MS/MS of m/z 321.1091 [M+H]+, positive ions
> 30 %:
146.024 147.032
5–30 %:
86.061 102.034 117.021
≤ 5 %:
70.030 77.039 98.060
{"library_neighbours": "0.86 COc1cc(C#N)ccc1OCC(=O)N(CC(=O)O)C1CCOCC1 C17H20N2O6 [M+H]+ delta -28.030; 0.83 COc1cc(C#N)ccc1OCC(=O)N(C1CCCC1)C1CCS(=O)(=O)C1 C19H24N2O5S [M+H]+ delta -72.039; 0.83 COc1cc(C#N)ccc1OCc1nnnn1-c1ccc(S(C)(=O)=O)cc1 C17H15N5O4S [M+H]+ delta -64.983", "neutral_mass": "320.1008", "candidate_formulas": "C9H17F4N4O2P (-2.2 ppm), C15H16N2O6 (+3.1 ppm), C14H17N4O3P (-6.3 ppm), C16H17FN2O2S (+7.3 ppm), C8H21FN4O4S2 (+9.4 ppm); 71 CHNOPSFCl formulas within 10 ppm", "formula": "C15H16N2O6", "precursor_ion": "C15H17N2O6+", "fragments": "147.032 C8H5NO2+, 146.024 C8H4NO2+, 86.061 C4H8NO+", "groups": "carboxylic acid; amide; methoxy; nitrile; benzene ring; morpholine", "smiles": "COc1cc(C#N)ccc1OCC(=O)N1CCOCC1C(=O)O", "instrument": "Bruker timsTOF Pro 2", "collision_energy": "60 eV", "ccs": "177.0"}
